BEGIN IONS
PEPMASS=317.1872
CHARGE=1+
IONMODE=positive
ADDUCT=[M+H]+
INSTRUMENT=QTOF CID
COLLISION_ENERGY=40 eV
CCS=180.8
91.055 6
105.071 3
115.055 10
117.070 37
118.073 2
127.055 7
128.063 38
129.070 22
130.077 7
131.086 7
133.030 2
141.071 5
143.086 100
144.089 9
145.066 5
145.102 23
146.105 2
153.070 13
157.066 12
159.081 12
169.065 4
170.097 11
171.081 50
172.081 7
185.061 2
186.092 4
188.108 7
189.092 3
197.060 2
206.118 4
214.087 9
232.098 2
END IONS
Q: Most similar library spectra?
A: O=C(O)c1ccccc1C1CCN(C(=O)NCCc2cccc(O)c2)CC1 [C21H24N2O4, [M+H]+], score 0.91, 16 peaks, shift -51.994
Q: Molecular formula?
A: C18H24N2O3
Q: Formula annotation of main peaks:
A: 171.081 C12H11O+; 143.086 C11H11+; 128.063 C10H8+
Q: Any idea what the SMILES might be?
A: N(CC1CC1C)C(=O)N1CCC(c2ccccc2C(=O)O)CC1
